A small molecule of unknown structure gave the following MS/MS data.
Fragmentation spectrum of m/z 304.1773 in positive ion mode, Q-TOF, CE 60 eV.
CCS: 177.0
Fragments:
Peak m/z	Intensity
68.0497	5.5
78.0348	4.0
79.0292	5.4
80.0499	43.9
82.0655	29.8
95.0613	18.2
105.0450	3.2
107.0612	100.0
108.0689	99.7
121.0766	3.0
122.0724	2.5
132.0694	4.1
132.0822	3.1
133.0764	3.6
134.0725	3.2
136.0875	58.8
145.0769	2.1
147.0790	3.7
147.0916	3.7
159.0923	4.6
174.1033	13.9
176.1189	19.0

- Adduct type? [M+H]+
- Anyone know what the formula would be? C15H21N5O2
- Best-matching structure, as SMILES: CCn1cc(OC2CN(Cc3ncc(C)cn3)CC2O)cn1
